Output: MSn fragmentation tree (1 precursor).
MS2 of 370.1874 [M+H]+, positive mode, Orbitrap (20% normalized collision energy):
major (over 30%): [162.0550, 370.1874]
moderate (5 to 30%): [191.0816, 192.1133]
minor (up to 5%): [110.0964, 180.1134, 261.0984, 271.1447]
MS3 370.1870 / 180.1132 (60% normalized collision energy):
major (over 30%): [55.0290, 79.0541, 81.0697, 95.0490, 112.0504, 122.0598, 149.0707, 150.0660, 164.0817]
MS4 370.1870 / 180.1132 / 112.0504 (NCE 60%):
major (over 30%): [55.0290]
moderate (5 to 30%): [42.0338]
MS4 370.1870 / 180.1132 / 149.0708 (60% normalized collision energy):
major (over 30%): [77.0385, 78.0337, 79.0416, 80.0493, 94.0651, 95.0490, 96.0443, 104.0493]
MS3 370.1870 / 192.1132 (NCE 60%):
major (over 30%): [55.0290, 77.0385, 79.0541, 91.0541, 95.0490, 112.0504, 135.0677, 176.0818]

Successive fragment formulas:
C19H24N5O3+, minus C10H10N2O2 gives C9H14N3O+, minus C5H8 gives C4H6N3O+
C19H24N5O3+, minus C10H10N2O2 gives C9H14N3O+, minus CH5N gives C8H9N2O+
C19H24N5O3+, minus C9H10N2O2 gives C10H14N3O+
Question: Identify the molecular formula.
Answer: C19H23N5O3
Question: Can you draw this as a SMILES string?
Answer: Cn1c(C2C(C3CC3)CCN2C(=O)c2cnc3c(c2)CCOC3)n[nH]c1=O
